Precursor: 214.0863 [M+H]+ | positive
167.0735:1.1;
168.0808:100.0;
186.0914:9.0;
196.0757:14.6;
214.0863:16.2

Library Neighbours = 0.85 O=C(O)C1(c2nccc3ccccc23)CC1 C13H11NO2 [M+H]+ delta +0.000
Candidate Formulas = C13H11NO2 (+0.2 ppm), C5H13ClFN5O (-1.1 ppm), C7H17Cl2N3 (-4.4 ppm); 7 CHNOPSFCl formulas within 5 ppm
Formula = C13H11NO2
Smiles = O=C(O)c1nc2ccccc2cc1C1CC1
Name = 3-Cyclopropylquinoline-2-carboxylic acid
Instrument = Orbitrap ID-X
Collision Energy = NCE 20
